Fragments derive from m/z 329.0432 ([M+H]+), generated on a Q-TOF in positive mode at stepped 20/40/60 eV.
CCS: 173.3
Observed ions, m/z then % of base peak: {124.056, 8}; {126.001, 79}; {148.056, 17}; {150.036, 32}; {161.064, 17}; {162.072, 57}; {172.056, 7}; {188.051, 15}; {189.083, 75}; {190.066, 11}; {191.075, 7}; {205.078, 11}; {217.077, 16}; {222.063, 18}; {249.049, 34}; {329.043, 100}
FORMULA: C13H13FN2O3S2
SMILES: Cc1ncsc1C(=O)Nc1ccc(F)cc1CS(C)(=O)=O
